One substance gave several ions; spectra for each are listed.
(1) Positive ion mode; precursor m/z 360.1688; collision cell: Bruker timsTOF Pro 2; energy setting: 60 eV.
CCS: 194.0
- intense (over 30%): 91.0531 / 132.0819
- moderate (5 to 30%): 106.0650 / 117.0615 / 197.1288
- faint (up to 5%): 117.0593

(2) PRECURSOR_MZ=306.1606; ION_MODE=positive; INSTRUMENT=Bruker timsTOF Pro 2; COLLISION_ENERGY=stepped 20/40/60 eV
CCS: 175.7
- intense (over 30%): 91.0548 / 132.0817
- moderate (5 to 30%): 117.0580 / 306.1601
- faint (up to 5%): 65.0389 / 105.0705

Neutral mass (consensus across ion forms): 337.1796 from 360.1688 as [M+Na]+, 337.1795 from 306.1606 as [M+H-CH3OH]+
What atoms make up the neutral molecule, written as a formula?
C20H23N3O2
Assigned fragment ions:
from the [M+Na]+ precursor, 132.0819 C9H10N+, 106.0650 C7H8N+, 91.0531 C7H7+
Identify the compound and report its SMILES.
COCc1ccccc1NC(C)c1nnc(-c2ccc(C)c(C)c2)o1
